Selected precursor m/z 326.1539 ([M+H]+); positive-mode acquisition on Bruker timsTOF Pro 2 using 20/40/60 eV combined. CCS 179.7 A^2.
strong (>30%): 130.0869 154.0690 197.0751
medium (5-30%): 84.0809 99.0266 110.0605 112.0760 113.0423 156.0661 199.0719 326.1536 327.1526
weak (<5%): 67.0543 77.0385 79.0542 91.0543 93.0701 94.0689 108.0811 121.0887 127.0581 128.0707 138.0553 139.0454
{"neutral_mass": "325.1460", "diagnostic_ions": "84.0809 = tetrahydropyridinium (piperidine type)", "formula": "C15H23N3O3S", "rdbe": "6", "smiles": "CC(C)(C)c1csc(CNC(=O)N2CCC(C(=O)O)CC2)n1", "name": "1-{[(4-tert-butyl-1,3-thiazol-2-yl)methyl]carbamoyl}piperidine-4-carboxylic acid"}
